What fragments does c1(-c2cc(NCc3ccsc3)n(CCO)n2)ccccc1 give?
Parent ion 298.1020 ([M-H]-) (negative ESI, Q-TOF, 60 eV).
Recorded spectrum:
strong (>30%): 82.9970
medium (5-30%): 143.0610 157.0651 157.0774 158.0715 168.0559 170.0722
weak (<5%): 118.0411 128.0490
Collision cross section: 175.0
